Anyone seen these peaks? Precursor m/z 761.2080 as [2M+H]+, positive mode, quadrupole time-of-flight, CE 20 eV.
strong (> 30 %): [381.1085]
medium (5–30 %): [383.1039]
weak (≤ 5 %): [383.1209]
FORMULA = C18H18F2N2O3S
RDBE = 10
